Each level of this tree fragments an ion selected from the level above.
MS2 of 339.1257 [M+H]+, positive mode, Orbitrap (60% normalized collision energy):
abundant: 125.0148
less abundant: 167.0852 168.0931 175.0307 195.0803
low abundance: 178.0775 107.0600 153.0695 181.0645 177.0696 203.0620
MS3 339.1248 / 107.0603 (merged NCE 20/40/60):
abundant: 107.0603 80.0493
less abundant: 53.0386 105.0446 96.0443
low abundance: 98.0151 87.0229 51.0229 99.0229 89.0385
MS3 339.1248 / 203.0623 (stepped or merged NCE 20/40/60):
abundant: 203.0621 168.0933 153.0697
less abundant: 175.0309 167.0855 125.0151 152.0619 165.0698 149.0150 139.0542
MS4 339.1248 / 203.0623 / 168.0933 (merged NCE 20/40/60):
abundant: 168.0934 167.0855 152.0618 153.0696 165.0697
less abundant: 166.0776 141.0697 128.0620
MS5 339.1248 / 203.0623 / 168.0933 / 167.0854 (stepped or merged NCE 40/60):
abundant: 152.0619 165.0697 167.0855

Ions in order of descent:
C20H20ClN2O+, minus C14H13ClO gives C6H7N2+
C20H20ClN2O+, minus C7H8N2O gives C13H12Cl+, minus Cl gives C13H12+, minus H gives C13H11+
1. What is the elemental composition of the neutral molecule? C20H19ClN2O
2. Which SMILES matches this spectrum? Clc1ccc(COc2cccc(CNCc3ccccn3)c2)cc1
